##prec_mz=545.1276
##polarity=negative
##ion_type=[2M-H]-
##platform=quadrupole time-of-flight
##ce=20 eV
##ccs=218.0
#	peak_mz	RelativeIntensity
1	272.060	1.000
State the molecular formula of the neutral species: C11H15NO5S
Key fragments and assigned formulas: 272.060 C11H14NO5S-
Rings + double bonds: 5
